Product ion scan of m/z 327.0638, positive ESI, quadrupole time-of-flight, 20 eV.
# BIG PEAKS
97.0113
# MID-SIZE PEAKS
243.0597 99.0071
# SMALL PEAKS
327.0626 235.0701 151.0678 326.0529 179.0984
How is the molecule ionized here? [M+H]+
neutral_monoisotopic_mass: 326.0559
Formula, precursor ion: C14H16FN2O2S2+
Propose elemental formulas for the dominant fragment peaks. 243.0597 C10H12FN2O2S+; 235.0701 C12H12FN2S+; 151.0678 C8H8FN2+
From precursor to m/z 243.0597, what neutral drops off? C4H4S
Molecular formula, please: C14H15FN2O2S2
Ring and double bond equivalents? 8
Deduced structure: O=S1(=O)CCCN1c1cc(NCc2ccsc2)ccc1F
Compound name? 2-(2-fluoro-5-{[(thiophen-3-yl)methyl]amino}phenyl)-1lambda6,2-thiazolidine-1,1-dione
